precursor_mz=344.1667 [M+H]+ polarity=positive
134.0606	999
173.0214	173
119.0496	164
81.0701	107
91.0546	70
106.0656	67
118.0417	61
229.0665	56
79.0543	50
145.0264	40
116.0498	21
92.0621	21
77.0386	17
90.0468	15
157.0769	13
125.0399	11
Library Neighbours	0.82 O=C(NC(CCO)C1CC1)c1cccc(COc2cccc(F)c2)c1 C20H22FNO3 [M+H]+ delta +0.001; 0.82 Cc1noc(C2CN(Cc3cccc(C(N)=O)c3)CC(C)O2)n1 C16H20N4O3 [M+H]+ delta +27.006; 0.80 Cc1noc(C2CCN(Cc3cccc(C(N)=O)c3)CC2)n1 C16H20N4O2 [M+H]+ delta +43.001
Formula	C20H22FNO3
Precursor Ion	C20H23FNO3+
Name	3-[(3-fluorophenoxy)methyl]-N-(4-hydroxycyclohexyl)benzamide
Smiles	N(C(=O)c1cccc(COc2cccc(F)c2)c1)C1CCC(O)CC1
Instrument	Bruker timsTOF Pro 2
Collision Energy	40 eV
Ccs	185.9
